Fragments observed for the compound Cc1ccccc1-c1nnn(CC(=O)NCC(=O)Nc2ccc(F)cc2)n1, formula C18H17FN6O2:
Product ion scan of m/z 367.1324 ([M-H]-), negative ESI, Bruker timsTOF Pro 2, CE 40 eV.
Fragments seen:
high [> 30 %]: 110.0413 [C6H5FN-]	131.0613 [C8H7N2-]	165.0473 [C8H6FN2O-]	167.0633 [C8H8FN2O-]	193.0421 [C9H6FN2O2-]. mid [5–30 %]: 132.0821	150.0367 [C8H5FNO-]	159.0687.
Ion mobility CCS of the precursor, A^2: 185.2
